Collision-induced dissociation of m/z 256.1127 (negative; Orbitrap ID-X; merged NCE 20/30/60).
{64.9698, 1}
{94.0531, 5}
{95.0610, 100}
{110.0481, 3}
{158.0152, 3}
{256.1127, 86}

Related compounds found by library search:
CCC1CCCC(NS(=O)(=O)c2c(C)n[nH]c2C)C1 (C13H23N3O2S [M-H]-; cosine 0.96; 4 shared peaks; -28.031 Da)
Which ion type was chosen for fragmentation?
[M-H]-
Formula:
C11H19N3O2S
Key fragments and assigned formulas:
95.0610 C5H7N2-; 94.0531 C5H6N2-
Deduced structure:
Cc1n[nH]c(C)c1S(=O)(=O)NCC1CCCC1
